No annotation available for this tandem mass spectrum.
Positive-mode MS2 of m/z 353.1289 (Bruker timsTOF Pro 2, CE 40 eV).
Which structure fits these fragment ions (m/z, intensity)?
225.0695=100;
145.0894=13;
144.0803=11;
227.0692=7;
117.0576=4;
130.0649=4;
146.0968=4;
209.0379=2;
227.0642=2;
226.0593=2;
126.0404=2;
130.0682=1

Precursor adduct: [M+H]+. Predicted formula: C15H20N4O4S. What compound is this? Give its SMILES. COCCc1noc(CN2CCCc3ccc(S(N)(=O)=O)cc32)n1. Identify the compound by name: 1-{[3-(2-methoxyethyl)-1,2,4-oxadiazol-5-yl]methyl}-1,2,3,4-tetrahydroquinoline-7-sulfonamide.
